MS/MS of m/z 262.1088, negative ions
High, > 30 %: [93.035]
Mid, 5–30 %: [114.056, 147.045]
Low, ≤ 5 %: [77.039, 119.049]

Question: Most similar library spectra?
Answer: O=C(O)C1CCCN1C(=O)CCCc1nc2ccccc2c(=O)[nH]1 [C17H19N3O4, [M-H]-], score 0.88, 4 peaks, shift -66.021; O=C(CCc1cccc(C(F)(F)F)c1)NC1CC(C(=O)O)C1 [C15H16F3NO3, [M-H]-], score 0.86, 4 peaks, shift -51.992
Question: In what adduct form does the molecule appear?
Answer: [M-H]-
Question: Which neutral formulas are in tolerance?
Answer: C14H17NO4 (+1.2 ppm), C7H17N7O2S (-1.4 ppm), C7H14F5N5 (-3.3 ppm), C9H17F4NO3 (+6.2 ppm), C12H14FN5O (-8.2 ppm); 14 CHNOPSFCl formulas within 10 ppm
Question: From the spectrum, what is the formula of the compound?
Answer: C14H17NO4
Question: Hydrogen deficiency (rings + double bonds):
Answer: 7
Question: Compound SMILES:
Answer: CC(Oc1ccccc1)C(=O)N1CCCC1C(=O)O
Question: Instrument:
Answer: Bruker timsTOF Pro 2
Question: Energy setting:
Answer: 40 eV
Question: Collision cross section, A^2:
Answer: 162.5
